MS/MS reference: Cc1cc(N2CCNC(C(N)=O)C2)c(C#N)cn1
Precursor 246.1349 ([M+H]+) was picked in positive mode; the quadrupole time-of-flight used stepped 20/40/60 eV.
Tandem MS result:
(93.058,34) = C6H7N+; (118.054,64) = C7H6N2+; (119.061,61) = C7H7N2+; (132.069,73) = C8H8N2+; (133.074,51); (134.072,66) = C7H8N3+; (146.072,238) = C8H8N3+; (147.080,55); (160.088,122) = C9H10N3+; (172.087,25) = C10H10N3+; (186.067,20) = C10H8N3O+; (201.114,144) = C11H13N4+; (246.136,999) = C12H16N5O+
CCS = 155.4
